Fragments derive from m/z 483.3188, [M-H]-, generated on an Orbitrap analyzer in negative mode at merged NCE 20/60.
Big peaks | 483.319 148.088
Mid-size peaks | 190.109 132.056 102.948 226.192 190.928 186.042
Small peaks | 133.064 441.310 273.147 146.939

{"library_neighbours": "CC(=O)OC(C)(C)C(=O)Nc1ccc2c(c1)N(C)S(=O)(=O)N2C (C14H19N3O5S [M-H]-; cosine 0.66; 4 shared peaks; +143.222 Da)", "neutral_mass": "484.3274", "candidate_formulas": "C25H42F6N2 (+1.8 ppm), C25H51ClFO3P (+2.6 ppm), C25H40N8O2 (-2.8 ppm); 38 CHNOPSFCl formulas within 5 ppm", "formula": "C25H40N8O2", "fragments": "226.192 C12H24N3O-; 190.109 C9H12N5-; 148.088 C8H10N3-", "smiles": "C1(N2CCC(Nc3ncnc4cc(C(C)(C)C)nn34)C2=O)CCC(NC(C)(C)C)CC1NC(C)=O"}
